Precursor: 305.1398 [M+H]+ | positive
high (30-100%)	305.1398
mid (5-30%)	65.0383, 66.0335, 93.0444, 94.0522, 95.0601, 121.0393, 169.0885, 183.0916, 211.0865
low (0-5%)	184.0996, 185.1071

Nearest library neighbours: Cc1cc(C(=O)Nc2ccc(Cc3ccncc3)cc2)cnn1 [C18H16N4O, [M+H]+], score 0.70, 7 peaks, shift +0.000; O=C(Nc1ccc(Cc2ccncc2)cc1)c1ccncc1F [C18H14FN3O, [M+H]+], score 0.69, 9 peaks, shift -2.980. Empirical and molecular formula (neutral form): C18H16N4O. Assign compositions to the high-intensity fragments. 211.0865 C13H11N2O+, 95.0601 C5H7N2+, 94.0522 C5H6N2+. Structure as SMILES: Cc1nnccc1C(=O)Nc1ccc(Cc2ccncc2)cc1. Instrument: Orbitrap ID-X. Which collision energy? NCE 15/20/60 merged.
